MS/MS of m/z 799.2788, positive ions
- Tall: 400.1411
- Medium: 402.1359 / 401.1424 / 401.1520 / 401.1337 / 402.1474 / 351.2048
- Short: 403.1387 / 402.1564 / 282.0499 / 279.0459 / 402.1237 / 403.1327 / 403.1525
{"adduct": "[2M+H]+", "neutral_mass": "399.1350", "formula": "C21H22ClN3O3", "instrument": "Bruker timsTOF Pro 2", "collision_energy": "20 eV", "ccs": "266.0"}
